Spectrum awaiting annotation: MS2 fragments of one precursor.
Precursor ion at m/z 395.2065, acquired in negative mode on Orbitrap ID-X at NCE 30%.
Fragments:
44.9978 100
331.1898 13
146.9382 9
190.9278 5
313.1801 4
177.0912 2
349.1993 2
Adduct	[M+HCOO]-
Neutral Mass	350.2093
Precursor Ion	C21H31O7-
Fragments	331.1898 C20H27O4-; 313.1801 C20H25O3-
Formula	C20H30O5
Rdbe	6
Class	Lipids and lipid-like molecules > Prenol lipids > Diterpenoids
Np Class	Terpenoids; Diterpenoids; Kaurane and Phyllocladane diterpenoids
Groups	ketone; alcohol
Name	kamebakaurin
Smiles	C=C1C(=O)C23C(O)CC4C(C)(C)CCC(O)C4(CO)C2CCC1C3O
Main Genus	Isodon
